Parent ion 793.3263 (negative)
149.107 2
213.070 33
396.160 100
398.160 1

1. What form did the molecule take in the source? [2M-H]-
2. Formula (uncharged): C18H27N3O5S
3. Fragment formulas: 213.070 C9H13N2O2S-
4. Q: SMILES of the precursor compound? CCc1nc(S(=O)(=O)N2CCC(C3CCCO3)C2C(=O)O)cn1CC1CC1
5. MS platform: Bruker timsTOF Pro 2
6. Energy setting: stepped 20/40/60 eV
7. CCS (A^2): 273.6
